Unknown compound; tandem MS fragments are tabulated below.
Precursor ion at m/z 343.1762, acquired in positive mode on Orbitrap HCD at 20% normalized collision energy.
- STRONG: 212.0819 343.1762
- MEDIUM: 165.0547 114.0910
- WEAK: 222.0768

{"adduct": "[M+H]+", "fragments": "212.0819 C12H10N3O+; 114.0910 C6H12NO+", "formula": "C18H22N4O3", "rdbe": "10", "groups": "amide, alcohol, benzene ring, morpholine", "smiles": "c1cc(C(=O)N2CCOCC2CCO)ccc1-c1n[nH]c(C2CC2)n1"}
